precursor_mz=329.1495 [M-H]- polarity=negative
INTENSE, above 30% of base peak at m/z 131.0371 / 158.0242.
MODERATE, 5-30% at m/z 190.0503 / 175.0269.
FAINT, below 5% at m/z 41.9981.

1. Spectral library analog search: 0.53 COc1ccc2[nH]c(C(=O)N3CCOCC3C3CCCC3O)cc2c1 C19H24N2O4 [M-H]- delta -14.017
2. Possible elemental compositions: C8H24Cl2N10 (+1.6 ppm), C18H25ClF2O (+1.7 ppm), C16H24F2N2OS (-2.9 ppm), C18H22N2O4 (-3.6 ppm), C9H24FN6O4P (-3.9 ppm); 21 CHNOPSFCl formulas within 5 ppm
3. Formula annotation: C18H22N2O4
4. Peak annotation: 190.0503 C10H8NO3-, 175.0269 C9H5NO3-, 158.0242 C9H4NO2-, 131.0371 C8H5NO-
5. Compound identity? methyl 5-[3-(piperidin-4-yl)propanamido]-1-benzofuran-2-carboxylate
6. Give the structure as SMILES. COC(=O)c1cc2cc(NC(=O)CCC3CCNCC3)ccc2o1
7. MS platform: Orbitrap ID-X
8. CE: NCE 60%
